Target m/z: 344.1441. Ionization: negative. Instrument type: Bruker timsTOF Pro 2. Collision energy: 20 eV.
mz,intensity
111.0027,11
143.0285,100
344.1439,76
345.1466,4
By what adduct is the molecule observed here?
[M-H]-
Candidate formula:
C18H23N3O2S
Which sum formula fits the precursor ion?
C18H22N3O2S-
Annotated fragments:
143.0285 C5H7N2OS-, 111.0027 C4H3N2S-
Substructures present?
methoxy, urea, benzene ring, thiazole
Identify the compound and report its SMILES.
COCc1csc(NC(=O)NCC2CCc3ccccc3CC2)n1
